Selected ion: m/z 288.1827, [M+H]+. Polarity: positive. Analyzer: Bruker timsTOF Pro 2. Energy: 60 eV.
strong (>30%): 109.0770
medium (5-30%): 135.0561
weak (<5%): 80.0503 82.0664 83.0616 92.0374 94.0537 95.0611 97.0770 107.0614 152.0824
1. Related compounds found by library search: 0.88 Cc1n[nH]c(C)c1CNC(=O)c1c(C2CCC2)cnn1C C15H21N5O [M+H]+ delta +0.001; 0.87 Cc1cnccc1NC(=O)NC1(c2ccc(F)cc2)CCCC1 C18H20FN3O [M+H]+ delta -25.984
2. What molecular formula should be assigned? C15H21N5O
3. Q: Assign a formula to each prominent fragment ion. 152.0824 C7H10N3O+; 135.0561 C7H7N2O+; 109.0770 C6H9N2+; 107.0614 C6H7N2+; 80.0503 C5H6N+
4. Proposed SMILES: Cc1c(CNC(=O)c2c(C3CCC3)cnn2C)cnn1C
